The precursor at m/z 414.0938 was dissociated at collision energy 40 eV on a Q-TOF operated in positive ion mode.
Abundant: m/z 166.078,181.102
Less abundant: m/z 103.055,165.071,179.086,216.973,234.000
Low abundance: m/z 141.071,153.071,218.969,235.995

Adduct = [M+H]+
Neutral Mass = 413.0852
Candidate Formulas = C22H20ClNO3S (+3.1 ppm), C28H12FNO2 (+3.2 ppm), C16H16F5NO6 (-7.9 ppm); 220 CHNOPSFCl formulas within 10 ppm
Formula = C22H20ClNO3S
Precursor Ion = C22H21ClNO3S+
Rdbe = 13
Smiles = CS(=O)(=O)c1ccc(Cl)c(C(=O)NC(Cc2ccccc2)c2ccccc2)c1
